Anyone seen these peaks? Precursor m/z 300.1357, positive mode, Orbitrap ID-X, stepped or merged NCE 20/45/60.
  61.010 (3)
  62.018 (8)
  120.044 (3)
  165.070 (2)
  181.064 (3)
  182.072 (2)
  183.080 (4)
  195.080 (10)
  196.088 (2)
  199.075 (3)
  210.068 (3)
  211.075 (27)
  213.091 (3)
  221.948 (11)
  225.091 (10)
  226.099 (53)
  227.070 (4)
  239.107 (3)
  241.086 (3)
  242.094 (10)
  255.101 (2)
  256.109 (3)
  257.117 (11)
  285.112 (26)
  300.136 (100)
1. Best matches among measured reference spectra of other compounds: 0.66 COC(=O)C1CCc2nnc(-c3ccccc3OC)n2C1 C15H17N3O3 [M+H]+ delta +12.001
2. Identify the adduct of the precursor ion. [M]+
3. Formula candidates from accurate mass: C18H20O4 (+0.3 ppm), C8H18F2N6O4 (+1.6 ppm), C11H26ClN2O3P (-2.4 ppm), C11H17F5N4 (-3.6 ppm); 18 CHNOPSFCl formulas within 5 ppm
4. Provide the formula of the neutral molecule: C18H20O4
5. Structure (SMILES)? COc1cc2c(cc1OC)-c1cc(OC)c(OC)cc1CC2
6. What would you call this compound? 2,3,6,7-tetramethoxy-9,10-dihydrophenanthrene
